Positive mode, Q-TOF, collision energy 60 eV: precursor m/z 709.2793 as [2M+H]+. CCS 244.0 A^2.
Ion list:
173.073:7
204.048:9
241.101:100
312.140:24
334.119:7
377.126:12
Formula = C15H22N4O4S
Smiles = CC(NC(N)=O)C(=O)N1CCc2c(cccc2S(=O)(=O)N(C)C)C1
